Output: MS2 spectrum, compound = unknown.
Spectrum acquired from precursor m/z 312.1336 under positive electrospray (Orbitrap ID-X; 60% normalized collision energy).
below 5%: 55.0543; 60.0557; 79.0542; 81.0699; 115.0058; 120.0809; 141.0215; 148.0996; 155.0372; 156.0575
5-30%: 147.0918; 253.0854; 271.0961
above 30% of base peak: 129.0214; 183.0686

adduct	[M+H]+
formula	C12H18ClN7O
class	Organoheterocyclic compounds > Diazines > Pyrazines
smiles	NC(N)=NC(=O)c1nc(Cl)c(N2CCCCCC2)nc1N
name	n,n-hexamethyleneamiloride
